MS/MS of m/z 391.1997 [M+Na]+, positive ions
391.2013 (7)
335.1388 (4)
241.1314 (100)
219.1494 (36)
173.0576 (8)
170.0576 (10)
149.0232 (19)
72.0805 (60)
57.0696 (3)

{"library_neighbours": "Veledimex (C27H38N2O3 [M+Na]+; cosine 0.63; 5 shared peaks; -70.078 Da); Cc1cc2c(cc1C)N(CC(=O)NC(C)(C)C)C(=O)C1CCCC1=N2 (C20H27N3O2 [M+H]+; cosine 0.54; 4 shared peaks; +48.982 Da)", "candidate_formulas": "C22H28N2O3 (+1.3 ppm), C20H33O4P (-3.2 ppm), C18H32F3O2P (+3.5 ppm); 23 CHNOPSFCl formulas within 5 ppm", "formula": "C22H28N2O3", "fragments": "241.1314 C13H18N2NaO+, 219.1494 C13H19N2O+, 72.0805 C4H10N+", "rdbe": "10", "class": "Benzoic acids and derivatives", "groups": "amide; methoxy; benzene ring", "smiles": "COc1cccc(C(=O)NN(C(=O)c2cc(C)cc(C)c2)C(C)(C)C)c1C", "name": "Methoxyfenozide", "instrument": "Orbitrap ID-X", "collision_energy": "stepped or merged NCE 20/30/60"}
